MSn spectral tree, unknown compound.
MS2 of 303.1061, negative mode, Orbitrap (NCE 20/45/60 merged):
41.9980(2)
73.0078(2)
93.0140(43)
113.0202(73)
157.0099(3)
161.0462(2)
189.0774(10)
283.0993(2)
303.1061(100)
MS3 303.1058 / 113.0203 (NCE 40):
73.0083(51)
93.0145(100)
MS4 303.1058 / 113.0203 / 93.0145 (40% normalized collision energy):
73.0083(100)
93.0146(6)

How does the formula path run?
C15H13F2N4O-, minus C9H10N4O gives C6H3F2-, minus FH gives C6H2F-
Which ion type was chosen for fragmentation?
[M-H]-
Which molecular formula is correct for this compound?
C15H14F2N4O
Q: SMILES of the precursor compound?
O=C(Nc1cnc(N2CCCC2)nc1)c1cc(F)cc(F)c1
What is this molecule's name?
3,5-DIFLUORO-N-[2-(PYRROLIDIN-1-YL)PYRIMIDIN-5-YL]BENZAMIDE
